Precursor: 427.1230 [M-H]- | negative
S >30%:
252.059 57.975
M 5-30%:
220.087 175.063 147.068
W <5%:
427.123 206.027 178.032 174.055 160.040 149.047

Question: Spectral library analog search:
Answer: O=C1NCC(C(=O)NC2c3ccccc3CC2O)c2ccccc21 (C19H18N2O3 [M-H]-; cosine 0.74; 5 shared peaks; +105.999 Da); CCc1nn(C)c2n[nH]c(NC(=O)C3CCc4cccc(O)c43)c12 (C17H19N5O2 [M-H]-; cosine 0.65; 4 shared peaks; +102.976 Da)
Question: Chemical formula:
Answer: C24H20N4O2S
Question: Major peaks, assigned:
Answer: 252.059 C14H10N3S-; 220.087 C14H10N3-; 206.027 C10H8NO2S-; 178.032 C9H8NOS-; 174.055 C10H8NO2-
Question: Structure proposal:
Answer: CC(=O)Nc1ccc(C(=O)CSc2nnc(-c3ccccc3)n2-c2ccccc2)cc1
Question: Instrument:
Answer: Orbitrap ID-X
Question: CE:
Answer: NCE 45%
